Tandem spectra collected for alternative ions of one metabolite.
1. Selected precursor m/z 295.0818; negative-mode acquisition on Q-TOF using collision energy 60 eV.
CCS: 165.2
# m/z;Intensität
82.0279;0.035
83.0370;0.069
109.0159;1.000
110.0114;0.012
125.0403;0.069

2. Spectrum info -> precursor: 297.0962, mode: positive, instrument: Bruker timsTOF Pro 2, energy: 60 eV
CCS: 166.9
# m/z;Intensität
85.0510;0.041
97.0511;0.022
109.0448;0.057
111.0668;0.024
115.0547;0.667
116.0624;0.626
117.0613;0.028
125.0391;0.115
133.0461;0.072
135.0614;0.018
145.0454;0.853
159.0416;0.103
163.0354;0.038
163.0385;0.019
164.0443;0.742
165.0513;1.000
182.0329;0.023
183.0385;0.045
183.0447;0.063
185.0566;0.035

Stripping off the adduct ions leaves 296.0891 from 295.0818 as [M-H]-; 296.0889 from 297.0962 as [M+H]+.
{"formula": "C13H11F3N4O", "fragments": "from the [M-H]- precursor, 109.0159 C3HN4O-; 83.0370 C2H3N4-; 82.0279 C4H4NO-", "smiles": "O=C(Nc1nnc[nH]1)C1(c2cccc(C(F)(F)F)c2)CC1"}
